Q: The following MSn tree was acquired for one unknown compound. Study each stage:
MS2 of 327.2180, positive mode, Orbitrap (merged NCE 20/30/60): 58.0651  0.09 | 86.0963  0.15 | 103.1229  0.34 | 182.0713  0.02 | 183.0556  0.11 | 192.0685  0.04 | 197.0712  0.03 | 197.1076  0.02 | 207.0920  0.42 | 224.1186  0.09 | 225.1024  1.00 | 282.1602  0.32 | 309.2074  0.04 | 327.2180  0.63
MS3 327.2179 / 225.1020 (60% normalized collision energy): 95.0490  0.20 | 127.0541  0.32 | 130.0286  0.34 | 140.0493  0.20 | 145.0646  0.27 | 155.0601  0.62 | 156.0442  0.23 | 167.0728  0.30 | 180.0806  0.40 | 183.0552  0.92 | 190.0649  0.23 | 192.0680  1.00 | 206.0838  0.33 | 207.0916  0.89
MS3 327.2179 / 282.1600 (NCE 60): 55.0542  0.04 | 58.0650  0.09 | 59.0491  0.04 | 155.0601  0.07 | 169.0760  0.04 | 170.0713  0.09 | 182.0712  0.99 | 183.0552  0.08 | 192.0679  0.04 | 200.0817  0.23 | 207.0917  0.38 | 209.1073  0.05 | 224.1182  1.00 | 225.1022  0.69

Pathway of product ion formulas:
C19H27N4O+, minus C5H14N2 gives C14H13N2O+
C19H27N4O+, minus C2H7N gives C17H20N3O+
Precursor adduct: [M+H]+. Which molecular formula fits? C19H26N4O. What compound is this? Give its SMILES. CN(C)CCCNC(=O)c1ccccc1-c1n[nH]c2c1CCCC2. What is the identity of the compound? N-(3-(dimethylamino)propyl)-2-(4,5,6,7-tetrahydro-2H-indazol-3-yl)benzamide.
